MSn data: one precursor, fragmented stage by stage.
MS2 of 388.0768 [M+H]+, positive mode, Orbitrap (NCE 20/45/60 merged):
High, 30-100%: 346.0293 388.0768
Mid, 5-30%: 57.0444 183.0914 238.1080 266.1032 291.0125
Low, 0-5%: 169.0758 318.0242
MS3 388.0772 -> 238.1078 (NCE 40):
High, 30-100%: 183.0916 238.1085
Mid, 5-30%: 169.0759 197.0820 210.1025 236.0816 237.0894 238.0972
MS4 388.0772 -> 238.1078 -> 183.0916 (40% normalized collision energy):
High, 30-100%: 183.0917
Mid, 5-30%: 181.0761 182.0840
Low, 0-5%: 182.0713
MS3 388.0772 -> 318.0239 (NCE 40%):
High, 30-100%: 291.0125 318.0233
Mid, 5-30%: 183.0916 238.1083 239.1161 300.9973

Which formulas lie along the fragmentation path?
C17H19BrN5O+ -(C4H7BrO)-> C13H12N5+ -(CHN3)-> C12H11N2+
{"formula": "C17H18BrN5O", "smiles": "Cc1nc(-c2cn3c(n2)-c2ccc(Br)cc2OCC3)n(C(C)C)n1"}
